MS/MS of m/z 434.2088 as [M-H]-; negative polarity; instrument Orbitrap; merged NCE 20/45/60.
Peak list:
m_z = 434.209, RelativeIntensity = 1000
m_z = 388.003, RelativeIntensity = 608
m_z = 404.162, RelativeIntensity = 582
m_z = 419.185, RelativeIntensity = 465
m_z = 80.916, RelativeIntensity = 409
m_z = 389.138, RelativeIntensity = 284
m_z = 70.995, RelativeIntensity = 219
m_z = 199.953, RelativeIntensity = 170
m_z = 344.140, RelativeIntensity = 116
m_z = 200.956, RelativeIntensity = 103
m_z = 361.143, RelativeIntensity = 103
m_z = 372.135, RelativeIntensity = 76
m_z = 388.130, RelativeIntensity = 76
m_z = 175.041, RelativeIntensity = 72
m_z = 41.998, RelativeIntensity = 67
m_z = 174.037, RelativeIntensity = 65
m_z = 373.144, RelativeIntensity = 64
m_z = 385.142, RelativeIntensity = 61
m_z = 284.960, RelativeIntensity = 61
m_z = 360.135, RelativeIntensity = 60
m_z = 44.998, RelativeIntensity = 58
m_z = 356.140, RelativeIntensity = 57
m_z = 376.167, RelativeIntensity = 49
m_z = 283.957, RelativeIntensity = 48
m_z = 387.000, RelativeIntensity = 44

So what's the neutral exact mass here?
435.2158
Formula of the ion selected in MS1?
C25H28N3O4-
Major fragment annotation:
419.185 C24H25N3O4-, 404.162 C23H22N3O4-, 389.138 C22H19N3O4-, 372.135 C22H18N3O3-, 360.135 C21H18N3O3-, 356.140 C22H18N3O2-, 344.140 C21H18N3O2-, 41.998 CNO-
What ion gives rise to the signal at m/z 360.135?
C21H18N3O3-
What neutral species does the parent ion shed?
CH3 (a methyl radical) to 419.185
Characteristic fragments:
41.998 = cyanate
Proposed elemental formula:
C25H29N3O4
Ring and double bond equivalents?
13
Detected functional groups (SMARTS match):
amide; methoxy; aniline nitrogen; benzene ring; pyridine; piperidine
Q: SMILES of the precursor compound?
COc1ccc(Nc2cc(C(=O)N3CCCC(C)C3)nc3cc(OC)c(OC)cc23)cc1
Name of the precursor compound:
6,7-DIMETHOXY-N-(4-METHOXYPHENYL)-2-(3-METHYLPIPERIDINE-1-CARBONYL)QUINOLIN-4-AMINE
